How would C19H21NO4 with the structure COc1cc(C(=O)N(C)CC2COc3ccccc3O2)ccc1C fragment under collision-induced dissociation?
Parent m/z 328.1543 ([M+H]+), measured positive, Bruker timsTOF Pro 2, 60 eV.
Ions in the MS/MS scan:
77.040	25	C6H5+
91.055	100	C7H7+
103.055	2	C8H7+
105.034	10	C7H5O+
106.042	15	C7H6O+
121.029	3	C7H5O2+
121.066	26	C8H9O+
149.061	24	C9H9O2+
